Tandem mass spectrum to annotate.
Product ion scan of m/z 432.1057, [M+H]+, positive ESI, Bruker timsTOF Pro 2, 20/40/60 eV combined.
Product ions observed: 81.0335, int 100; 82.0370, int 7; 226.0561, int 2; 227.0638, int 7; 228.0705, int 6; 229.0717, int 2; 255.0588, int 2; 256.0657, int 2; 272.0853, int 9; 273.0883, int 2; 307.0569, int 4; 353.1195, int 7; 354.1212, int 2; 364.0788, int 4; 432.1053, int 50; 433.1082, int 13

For [M+H]+ the neutral molecule weighs 432.1057 - 1.0073 = 431.0984.
Mass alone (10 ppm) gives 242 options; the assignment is C20H21N3O4S2, error +2.5 ppm, RDBE 12.
Observed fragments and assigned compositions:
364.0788 C16H18N3O3S2+, loss of C4H4O
353.1195 C19H19N3O2S+, loss of CH3O2S
307.0569 C14H15N2O2S2+, loss of C6H7NO2
272.0853 C14H14N3OS+, loss of C6H8O3S
227.0638 C13H11N2S+, loss of C7H11NO4S
81.0335 C5H5O+, loss of C15H17N3O3S2
Our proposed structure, c1(-c2csc(CC(=O)NCc3ccco3)n2)ccc2c(c1)CCCN2S(C)(=O)=O, matches the formula C20H21N3O4S2.
Isomeric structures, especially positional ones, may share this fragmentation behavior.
